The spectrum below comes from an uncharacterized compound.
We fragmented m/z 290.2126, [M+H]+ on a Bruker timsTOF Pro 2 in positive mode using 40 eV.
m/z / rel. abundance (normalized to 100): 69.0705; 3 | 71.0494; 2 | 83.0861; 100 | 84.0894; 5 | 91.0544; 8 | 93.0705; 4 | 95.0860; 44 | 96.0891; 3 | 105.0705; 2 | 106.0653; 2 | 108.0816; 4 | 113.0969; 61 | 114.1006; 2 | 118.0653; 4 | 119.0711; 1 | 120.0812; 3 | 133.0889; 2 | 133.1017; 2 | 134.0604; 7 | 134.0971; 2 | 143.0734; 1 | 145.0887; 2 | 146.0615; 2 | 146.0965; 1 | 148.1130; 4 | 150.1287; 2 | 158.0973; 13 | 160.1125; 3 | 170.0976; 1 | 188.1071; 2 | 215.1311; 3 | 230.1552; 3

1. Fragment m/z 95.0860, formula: C7H11+
2. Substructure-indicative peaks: 91.0544 = benzyl/tropylium
3. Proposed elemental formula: C18H27NO2
4. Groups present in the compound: amide, benzene ring
5. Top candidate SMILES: C(C)(C)C1CCOC1C(=O)Nc1c(C)cccc1C(C)C
